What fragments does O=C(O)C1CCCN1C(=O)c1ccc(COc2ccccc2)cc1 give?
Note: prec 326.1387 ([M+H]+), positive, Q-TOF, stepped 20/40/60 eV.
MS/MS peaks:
strong (>30%): 90.047 [C7H6+] 118.042 [C8H6O+] 211.077 [C14H11O2+]
medium (5-30%): 89.039 [C7H5+]
weak (<5%): 183.081 [C13H11O+] 326.140 [C19H20NO4+]
CCS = 184.5
